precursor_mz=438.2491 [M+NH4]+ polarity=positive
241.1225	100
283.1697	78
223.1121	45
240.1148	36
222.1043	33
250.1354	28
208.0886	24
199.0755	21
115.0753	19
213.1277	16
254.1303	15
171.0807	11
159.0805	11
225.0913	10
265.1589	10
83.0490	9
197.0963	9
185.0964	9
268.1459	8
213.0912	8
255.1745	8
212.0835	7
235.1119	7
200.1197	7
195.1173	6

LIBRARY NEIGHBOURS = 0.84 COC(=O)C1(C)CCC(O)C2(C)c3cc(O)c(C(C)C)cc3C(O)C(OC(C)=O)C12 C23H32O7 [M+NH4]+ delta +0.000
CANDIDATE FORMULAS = C18H29N8O2P (+0.4 ppm), C23H32O7 (+1.1 ppm), C17H28N10OS (-3.7 ppm), C15H35F2N4O3PS (+4.1 ppm); 55 CHNOPSFCl formulas within 5 ppm
FORMULA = C23H32O7
FRAGMENTS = 283.1697 C19H23O2+, 241.1225 C16H17O2+, 240.1148 C16H16O2+, 223.1121 C16H15O+, 222.1043 C16H14O+
CLASS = Prenol lipids / Diterpenoids
GROUPS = ester, phenol, alcohol, methoxy, benzene ring
SMILES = COC(=O)C1(C)CCC(O)C2(C)c3c(O)cc(C(C)C)cc3C(O)C(OC(C)=O)C12
INSTRUMENT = Orbitrap ID-X
COLLISION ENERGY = NCE 60%
